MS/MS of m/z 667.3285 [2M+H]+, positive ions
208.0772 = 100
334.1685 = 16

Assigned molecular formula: C16H20FN5O2
Can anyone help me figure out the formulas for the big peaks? 208.0772 C11H11FNO2+
2D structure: c1(CNC(=O)c2ccc(N3CCOCC3)c(F)c2)nnc(C)n1C
Which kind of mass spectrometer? Bruker timsTOF Pro 2
Which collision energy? 60 eV
Collision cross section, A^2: 250.1
